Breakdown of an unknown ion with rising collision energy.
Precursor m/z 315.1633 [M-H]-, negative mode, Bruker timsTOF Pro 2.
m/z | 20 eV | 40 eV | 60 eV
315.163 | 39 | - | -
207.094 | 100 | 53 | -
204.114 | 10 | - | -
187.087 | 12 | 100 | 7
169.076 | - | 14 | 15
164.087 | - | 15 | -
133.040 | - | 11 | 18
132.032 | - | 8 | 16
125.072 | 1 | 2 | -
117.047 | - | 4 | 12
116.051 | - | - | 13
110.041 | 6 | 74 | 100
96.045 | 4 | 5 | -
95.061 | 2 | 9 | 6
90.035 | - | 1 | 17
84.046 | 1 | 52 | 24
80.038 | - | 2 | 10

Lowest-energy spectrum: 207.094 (C11H12FN2O-) on top. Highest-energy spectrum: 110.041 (C6H5FN-) on top.
Dominant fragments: 207.094 C11H12FN2O-; 187.087 C11H11N2O-; 169.076 C11H9N2-; 164.087 C10H11FN-; 133.040 C7H5N2O-; 132.032 C7H4N2O-; 116.051 C8H6N-; 110.041 C6H5FN-
Anyone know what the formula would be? C17H21FN4O
Structural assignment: CCc1cc(CNC(=O)C2CCN(c3ccccc3F)C2)[nH]n1
